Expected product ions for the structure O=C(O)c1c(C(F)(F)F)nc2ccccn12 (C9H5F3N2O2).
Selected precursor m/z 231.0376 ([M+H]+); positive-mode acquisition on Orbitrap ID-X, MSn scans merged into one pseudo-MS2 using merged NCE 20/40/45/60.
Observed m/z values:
SMALL (below 5%)	78.0337 / 153.0457
MEDIUM (5-30%)	57.0134 / 90.0337 / 96.0443 / 108.0243 / 145.0394 [C8H5N2O+]
LARGE (above 30% of base peak)	83.0290 / 135.0352 / 163.0301 [C8H4FN2O+] / 167.0414 [C8H5F2N2+] / 191.0249 [C9H4FN2O2+] / 231.0373 [C9H6F3N2O2+]
